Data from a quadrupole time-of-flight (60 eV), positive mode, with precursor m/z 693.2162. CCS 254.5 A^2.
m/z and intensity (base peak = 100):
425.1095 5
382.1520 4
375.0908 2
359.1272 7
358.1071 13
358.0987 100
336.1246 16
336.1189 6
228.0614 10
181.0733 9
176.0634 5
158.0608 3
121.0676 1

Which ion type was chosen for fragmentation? [2M+Na]+. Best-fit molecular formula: C18H16F3NO2. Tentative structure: O=C(c1cccc(CO)c1)N1CCc2c(cccc2C(F)(F)F)C1. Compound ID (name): {3-[5-(trifluoromethyl)-1,2,3,4-tetrahydroisoquinoline-2-carbonyl]phenyl}methanol.
